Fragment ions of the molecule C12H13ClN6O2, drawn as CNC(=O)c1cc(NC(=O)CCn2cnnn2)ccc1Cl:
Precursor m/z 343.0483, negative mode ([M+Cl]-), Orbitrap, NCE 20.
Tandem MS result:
307.0707 100
279.0646 41
183.0323 16
69.0201 14
225.0428 6
